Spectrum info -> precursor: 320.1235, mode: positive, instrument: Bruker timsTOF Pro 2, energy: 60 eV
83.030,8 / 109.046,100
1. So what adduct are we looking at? [M+H]+
2. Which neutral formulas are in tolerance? C13H19F2N3O2S (-1.2 ppm), C16H18FN3OS (+2.4 ppm), C8H14F5N7O (-5.6 ppm), C10H23ClFN3O3S (+9.3 ppm), C13H14FN7O2 (-9.6 ppm); 48 CHNOPSFCl formulas within 10 ppm
3. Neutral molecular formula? C16H18FN3OS
4. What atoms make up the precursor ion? C16H19FN3OS+
5. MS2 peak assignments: 109.046 C7H6F+
6. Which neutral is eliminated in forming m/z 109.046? C9H13N3OS
7. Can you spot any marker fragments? 109.046 = fluorobenzyl
8. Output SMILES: Cc1cnc(NC(=O)C2CCCN2Cc2ccc(F)cc2)s1
